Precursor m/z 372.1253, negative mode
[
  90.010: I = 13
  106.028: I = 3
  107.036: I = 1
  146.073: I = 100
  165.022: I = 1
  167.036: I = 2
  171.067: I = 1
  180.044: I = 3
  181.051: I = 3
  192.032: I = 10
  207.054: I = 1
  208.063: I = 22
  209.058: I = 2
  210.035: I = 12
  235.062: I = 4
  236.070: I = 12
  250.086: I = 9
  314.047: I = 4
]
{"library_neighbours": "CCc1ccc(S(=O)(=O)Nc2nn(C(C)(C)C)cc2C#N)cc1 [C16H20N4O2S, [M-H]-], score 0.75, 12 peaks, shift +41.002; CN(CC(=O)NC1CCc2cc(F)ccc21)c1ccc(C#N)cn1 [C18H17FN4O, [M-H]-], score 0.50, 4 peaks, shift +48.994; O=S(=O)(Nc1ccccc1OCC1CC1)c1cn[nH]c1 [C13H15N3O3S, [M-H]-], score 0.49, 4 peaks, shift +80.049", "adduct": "[M-H]-", "neutral_mass": "373.1321", "candidate_formulas": "C16H19N7O2S (+1.3 ppm), C14H21FN5O4P (+2.8 ppm), C13H29ClN3O3PS (-8.0 ppm), C17H24ClNO6 (+9.0 ppm), C13H20F5N5S (-9.1 ppm); 95 CHNOPSFCl formulas within 10 ppm", "formula": "C16H19N7O2S", "fragments": "314.047 C12H8N7O2S-; 146.073 C8H8N3-; 90.010 C4N3-", "groups": "nitrile; sulfonamide; pyridine; pyrazole", "smiles": "Cc1nn(C)c2ncc(S(=O)(=O)Nc3nn(C(C)(C)C)cc3C#N)cc12", "instrument": "Bruker timsTOF Pro 2", "collision_energy": "60 eV", "ccs": "190.1"}
